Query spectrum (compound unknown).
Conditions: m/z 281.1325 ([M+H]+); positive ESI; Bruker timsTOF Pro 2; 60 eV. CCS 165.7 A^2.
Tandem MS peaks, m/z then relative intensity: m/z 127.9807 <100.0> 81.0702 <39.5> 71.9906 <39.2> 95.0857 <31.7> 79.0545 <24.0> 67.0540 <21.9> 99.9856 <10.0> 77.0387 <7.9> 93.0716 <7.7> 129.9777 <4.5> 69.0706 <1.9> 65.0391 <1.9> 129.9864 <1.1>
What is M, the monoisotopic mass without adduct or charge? 280.1245
Which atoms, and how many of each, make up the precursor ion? C14H21N2O2S+
Exercise: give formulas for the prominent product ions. 127.9807 C4H2NO2S+; 99.9856 C3H2NOS+; 95.0857 C7H11+; 81.0702 C6H9+; 79.0545 C6H7+; 77.0387 C6H5+; 71.9906 C2H2NS+; 67.0540 C5H7+
Which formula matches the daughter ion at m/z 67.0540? C5H7+
What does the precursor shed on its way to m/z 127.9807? C10H19N
Assigned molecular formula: C14H20N2O2S
Index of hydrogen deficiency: 6
Which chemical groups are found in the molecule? amide, thiazole
Proposed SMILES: O=C(NC1CCCCC12CCCC2)c1csc(=O)[nH]1
